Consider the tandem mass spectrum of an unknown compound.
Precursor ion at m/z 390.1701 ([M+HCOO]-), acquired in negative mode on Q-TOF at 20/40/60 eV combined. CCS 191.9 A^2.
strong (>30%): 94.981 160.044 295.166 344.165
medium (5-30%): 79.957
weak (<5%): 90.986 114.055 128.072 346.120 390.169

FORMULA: C15H27N3O4S
SMILES: C(=O)(NCC(C)(C)N1CCOCC1)N1CC2CCS(=O)(=O)C2C1
